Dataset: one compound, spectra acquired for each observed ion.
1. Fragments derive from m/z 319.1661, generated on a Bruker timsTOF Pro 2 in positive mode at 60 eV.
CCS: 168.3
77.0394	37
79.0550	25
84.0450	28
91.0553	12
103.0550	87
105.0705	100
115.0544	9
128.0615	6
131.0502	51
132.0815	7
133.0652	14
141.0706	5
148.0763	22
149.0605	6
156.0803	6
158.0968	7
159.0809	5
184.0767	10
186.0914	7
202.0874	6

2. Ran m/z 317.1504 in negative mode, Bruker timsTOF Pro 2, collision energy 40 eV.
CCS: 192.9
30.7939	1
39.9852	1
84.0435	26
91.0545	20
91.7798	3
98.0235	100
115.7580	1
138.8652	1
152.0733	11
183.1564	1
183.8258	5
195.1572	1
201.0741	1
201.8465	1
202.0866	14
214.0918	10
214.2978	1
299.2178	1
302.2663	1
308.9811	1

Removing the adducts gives 318.1588 from 319.1661 as [M+H]+, 318.1577 from 317.1504 as [M-H]-.
So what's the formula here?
C17H22N2O4
For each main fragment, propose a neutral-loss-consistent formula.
from the [M+H]+ precursor, 131.0502 C9H7O+; 105.0705 C8H9+; 103.0550 C8H7+; 84.0450 C4H6NO+; 77.0394 C6H5+
Elucidated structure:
CC(C)N1CC(C(=O)NCCc2cccc(C(=O)O)c2)CC1=O
